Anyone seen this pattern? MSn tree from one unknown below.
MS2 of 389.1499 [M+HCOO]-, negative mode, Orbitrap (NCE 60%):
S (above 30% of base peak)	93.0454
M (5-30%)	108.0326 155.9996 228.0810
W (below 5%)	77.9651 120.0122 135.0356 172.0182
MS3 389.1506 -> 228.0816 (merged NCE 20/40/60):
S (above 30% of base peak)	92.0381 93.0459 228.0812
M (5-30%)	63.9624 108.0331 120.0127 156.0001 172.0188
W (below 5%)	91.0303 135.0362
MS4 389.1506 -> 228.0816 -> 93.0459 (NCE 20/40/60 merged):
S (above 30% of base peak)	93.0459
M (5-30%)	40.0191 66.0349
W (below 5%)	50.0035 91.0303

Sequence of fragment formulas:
C15H25N4O6S- -(C6H11NO4)-> C9H14N3O2S- -(C4H9NO2S)-> C5H5N2-
Q: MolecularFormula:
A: C14H24N4O4S
Q: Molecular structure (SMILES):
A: CCC(CO)NC(=O)Nc1ccc(S(=O)(=O)NC(C)(C)C)cn1
